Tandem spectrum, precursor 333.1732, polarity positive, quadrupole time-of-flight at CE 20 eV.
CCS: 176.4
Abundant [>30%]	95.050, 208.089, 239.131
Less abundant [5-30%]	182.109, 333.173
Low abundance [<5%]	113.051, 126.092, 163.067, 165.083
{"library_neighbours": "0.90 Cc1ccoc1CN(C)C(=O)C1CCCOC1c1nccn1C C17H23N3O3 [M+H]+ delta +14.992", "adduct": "[M+H]+", "candidate_formulas": "C17H21FN4O2 (+3.2 ppm), C13H26F2O7 (+3.8 ppm), C14H25ClF4N2 (+5.1 ppm), C20H20N4O (+6.7 ppm); 39 CHNOPSFCl formulas within 10 ppm", "formula": "C17H21FN4O2", "smiles": "Cc1ccc(CN(C)C(=O)NC2CCN(c3ncccc3F)C2)o1", "name": "1-[1-(3-fluoropyridin-2-yl)pyrrolidin-3-yl]-3-methyl-3-[(5-methylfuran-2-yl)methyl]urea"}
